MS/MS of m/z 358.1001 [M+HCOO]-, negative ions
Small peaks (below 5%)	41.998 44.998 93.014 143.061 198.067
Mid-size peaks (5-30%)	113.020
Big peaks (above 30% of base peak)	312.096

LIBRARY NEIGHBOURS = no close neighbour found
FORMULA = C17H13F2N3O
FRAGMENTS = 143.061 C9H7N2-, 113.020 C6H3F2-
GROUPS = amide; benzene ring; imidazole; aryl fluoride
SMILES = c1(F)ccc(C(=O)NCc2ccc(-n3ccnc3)cc2)cc1F
NAME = 3,4-DIFLUORO-N-{[4-(1H-IMIDAZOL-1-YL)PHENYL]METHYL}BENZAMIDE
INSTRUMENT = Orbitrap ID-X
COLLISION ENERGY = stepped or merged NCE 15/20/60
